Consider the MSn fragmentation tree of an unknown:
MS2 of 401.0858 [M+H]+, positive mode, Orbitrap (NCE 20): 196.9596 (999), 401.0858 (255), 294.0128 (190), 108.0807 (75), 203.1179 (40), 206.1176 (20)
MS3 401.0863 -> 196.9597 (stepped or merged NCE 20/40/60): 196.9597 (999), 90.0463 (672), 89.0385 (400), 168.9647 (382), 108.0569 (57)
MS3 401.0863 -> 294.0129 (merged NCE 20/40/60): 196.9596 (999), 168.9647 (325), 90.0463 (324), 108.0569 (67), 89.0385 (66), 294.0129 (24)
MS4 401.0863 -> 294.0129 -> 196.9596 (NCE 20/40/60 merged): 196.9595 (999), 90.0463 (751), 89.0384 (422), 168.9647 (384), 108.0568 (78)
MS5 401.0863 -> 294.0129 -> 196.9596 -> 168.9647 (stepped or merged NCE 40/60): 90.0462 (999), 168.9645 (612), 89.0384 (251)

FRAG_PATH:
C20H22BrN2O2+ -(C12H16N2O)-> C8H6BrO+
C20H22BrN2O2+ -(C7H9N)-> C13H13BrNO2+ -(C5H7NO)-> C8H6BrO+ -(CO)-> C7H6Br+
Formula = C20H21BrN2O2
Smiles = Cc1ccc(Br)c(C(=O)N2CCC(C(=O)N(C)c3ccccc3)C2)c1
